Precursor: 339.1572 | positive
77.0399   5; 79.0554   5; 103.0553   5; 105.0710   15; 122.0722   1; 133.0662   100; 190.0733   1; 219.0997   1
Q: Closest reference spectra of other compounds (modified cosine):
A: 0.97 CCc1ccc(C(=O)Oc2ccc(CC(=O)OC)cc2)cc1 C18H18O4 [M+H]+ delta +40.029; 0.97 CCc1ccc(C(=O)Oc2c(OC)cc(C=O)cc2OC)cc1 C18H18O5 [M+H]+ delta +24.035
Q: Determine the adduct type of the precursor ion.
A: [M+H]+
Q: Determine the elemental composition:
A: C17H18N6O2
Q: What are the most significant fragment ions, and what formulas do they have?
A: 133.0662 C9H9O+, 105.0710 C8H9+, 103.0553 C8H7+, 79.0554 C6H7+, 77.0399 C6H5+
Q: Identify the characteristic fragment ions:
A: 77.0399 = phenyl
Q: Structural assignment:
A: Cc1c(C(=O)NCc2cccc3c2OCC3)nnn1-c1ccn(C)n1
Q: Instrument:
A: Bruker timsTOF Pro 2
Q: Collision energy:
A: stepped 20/40/60 eV
Q: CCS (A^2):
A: 262.6
